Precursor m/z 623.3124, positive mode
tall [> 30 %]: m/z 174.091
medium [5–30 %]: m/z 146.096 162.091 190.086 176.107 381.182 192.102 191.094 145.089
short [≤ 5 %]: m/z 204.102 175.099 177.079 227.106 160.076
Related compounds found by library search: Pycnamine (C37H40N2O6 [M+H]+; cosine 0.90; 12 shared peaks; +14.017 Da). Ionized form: [M+H]+. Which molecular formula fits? C38H42N2O6. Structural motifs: methoxy; tertiary amine; benzene ring. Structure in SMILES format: COc1ccc2cc1Oc1ccc(cc1)CC1c3cc(c(OC)cc3CCN1C)Oc1c(OC)c(OC)cc3c1C(C2)N(C)CC3. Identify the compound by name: tetrandrine. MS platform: Orbitrap ID-X. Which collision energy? 60% (normalized).
